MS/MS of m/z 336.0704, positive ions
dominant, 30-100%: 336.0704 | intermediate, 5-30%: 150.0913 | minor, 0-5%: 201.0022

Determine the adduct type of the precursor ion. [M+H]+
Mass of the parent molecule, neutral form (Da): 335.0633
What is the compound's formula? C15H18BrN3O
Which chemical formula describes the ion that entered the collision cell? C15H19BrN3O+
Annotate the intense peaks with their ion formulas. 201.0022 C7H10BrN2+; 150.0913 C9H12NO+
Functional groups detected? tertiary amine, benzene ring, pyrazole, aryl bromide
Suggested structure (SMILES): Brc1cnn(CC2CN(CCOc3ccccc3)C2)c1
Instrument: Orbitrap ID-X
Energy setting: NCE 20
